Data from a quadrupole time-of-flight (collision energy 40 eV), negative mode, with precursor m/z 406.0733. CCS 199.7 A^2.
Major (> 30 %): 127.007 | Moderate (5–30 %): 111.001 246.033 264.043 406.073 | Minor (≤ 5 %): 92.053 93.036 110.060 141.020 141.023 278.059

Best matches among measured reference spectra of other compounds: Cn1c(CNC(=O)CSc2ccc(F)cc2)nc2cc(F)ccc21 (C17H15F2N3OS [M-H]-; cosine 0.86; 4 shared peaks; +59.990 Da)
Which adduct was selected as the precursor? [M-H]-
Top-ranked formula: C19H19Cl2N3O3
What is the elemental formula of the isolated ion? C19H18Cl2N3O3-
Precursor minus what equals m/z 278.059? C5H5ClN2
Structure, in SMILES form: c1c(Cl)ccc(OC)c1C(=O)N1CCC(C(=O)Nc2ccc(Cl)cn2)CC1
